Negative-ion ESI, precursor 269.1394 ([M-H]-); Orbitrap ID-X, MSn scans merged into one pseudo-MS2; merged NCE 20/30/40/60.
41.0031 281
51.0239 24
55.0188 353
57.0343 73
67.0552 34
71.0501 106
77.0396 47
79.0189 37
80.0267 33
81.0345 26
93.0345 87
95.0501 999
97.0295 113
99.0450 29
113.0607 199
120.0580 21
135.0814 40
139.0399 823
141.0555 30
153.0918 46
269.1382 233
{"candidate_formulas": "C14H22O5 (-0.2 ppm), C10H18F4N4 (-0.3 ppm), C8H15FN10 (+0.6 ppm), C9H23ClN4O3 (+3.0 ppm); 10 CHNOPSFCl formulas within 5 ppm", "formula": "C14H22O5", "rdbe": "4", "class": "Pyranones and derivatives", "smiles": "Cc1c(O)cc(CC(O)C(C)C(O)C(C)C)oc1=O"}
